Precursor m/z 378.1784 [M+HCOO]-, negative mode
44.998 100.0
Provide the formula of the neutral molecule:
C16H23N5O3
Please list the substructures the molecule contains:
alcohol, imidazole, pyrimidine
Output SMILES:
Cc1cn2c3c(=O)n(CCC(C)C)c(=O)n(C)c3nc2n1CCO
Which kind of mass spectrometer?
Orbitrap ID-X
Collision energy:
NCE 60
